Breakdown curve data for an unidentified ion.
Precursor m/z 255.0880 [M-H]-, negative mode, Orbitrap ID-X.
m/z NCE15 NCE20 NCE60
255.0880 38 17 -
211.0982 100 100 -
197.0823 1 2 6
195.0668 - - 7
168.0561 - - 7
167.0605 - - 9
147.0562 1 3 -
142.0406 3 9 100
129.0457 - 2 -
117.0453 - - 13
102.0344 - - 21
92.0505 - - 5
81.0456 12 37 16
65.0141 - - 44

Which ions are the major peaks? 211.0982 C12H11N4-, 117.0453 C7H5N2-, 102.0344 C7H4N-, 81.0456 C4H5N2-, 65.0141 C3HN2-. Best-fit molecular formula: C13H12N4O2. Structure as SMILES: Cn1ccc(-c2nc3ccccc3n2CC(=O)O)n1.
